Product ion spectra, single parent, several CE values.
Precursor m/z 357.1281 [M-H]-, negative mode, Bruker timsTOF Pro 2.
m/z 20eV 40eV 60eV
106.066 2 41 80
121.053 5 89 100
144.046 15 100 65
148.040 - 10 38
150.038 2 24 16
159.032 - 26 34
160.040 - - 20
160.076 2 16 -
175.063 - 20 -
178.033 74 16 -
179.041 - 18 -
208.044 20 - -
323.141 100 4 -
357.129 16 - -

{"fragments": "208.044 C10H10NO2S-, 179.041 C9H9NOS-, 178.033 C9H8NOS-, 160.076 C10H10NO-, 160.040 C9H6NO2-, 150.038 C8H8NS-, 148.040 C8H6NO2-, 144.046 C9H6NO-", "formula": "C19H22N2O3S", "smiles": "COc1ccc(C)cc1NC(=O)CSCC(=O)Nc1ccc(C)cc1"}
